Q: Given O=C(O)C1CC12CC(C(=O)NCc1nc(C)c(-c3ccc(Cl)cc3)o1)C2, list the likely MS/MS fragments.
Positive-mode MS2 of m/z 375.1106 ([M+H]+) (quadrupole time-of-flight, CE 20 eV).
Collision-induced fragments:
strong (>30%): 206.037 [C11H9ClNO+] 357.101 [C19H18ClN2O3+] 375.110 [C19H20ClN2O4+]
medium (5-30%): 107.049 [C7H7O+] 125.060 [C7H9O2+] 135.044 [C8H7O2+] 137.016 223.064 [C11H12ClN2O+] 329.105 [C18H18ClN2O2+]
weak (<5%): 109.065 [C7H9O+] 153.055 [C8H9O3+] 194.038 [C10H9ClNO+] 249.043 [C12H10ClN2O2+]
